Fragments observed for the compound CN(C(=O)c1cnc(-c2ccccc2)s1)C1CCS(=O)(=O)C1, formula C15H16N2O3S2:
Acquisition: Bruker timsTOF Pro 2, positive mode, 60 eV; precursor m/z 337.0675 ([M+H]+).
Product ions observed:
LARGE (above 30% of base peak): 160.023 162.038
MEDIUM (5-30%): 104.050 116.051 121.011 133.011 186.038 204.049
SMALL (below 5%): 77.040 115.055 119.017 175.046 188.017 214.033
